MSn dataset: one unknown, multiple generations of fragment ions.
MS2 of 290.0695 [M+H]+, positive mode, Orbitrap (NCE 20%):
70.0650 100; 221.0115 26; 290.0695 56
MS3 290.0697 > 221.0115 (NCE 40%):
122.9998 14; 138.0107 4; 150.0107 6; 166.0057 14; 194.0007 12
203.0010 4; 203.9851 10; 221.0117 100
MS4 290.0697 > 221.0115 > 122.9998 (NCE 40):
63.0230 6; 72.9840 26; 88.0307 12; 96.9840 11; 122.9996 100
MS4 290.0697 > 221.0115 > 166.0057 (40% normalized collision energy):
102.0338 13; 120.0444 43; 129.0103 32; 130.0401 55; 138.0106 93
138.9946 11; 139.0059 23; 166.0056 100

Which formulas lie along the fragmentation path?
C14H13ClN3O2+ -(C4H7N)-> C10H6ClN2O2+ -(C2HNO)-> C8H5ClNO+
formula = C14H12ClN3O2
name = 8-chloro-2-[(2S)-pyrrolidin-2-yl]-[1]benzofuro[3,2-d]pyrimidin-4-ol
smiles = C1(c2nc(=O)c3oc4ccc(Cl)cc4c3[nH]2)CCCN1
